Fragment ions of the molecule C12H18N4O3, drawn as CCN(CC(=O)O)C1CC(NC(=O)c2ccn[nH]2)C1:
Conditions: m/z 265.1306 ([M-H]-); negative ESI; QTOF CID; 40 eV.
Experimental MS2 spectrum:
big peaks (over 30%): 102.0566, 110.0362. mid-size peaks (5 to 30%): 67.0303, 136.0518. small peaks (up to 5%): 128.0708, 134.0340, 164.0844, 191.0929, 193.1078, 207.1261, 219.1212.
